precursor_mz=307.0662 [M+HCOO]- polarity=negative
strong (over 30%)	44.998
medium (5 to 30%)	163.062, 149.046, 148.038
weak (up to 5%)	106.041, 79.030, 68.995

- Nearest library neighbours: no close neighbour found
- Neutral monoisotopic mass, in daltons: 262.0678
- Which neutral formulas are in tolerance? C9H9F3N4O2 (+0.9 ppm), C8H16F2O5S (-2.5 ppm), C12H11FN4S (-3.2 ppm); 12 CHNOPSFCl formulas within 5 ppm
- Give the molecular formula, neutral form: C9H9F3N4O2
- What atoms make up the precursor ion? C10H10F3N4O4-
- Annotated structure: Cn1ncc2c(=O)n(CC(O)C(F)(F)F)cnc21
- Which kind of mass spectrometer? Orbitrap ID-X
- CE: NCE 60
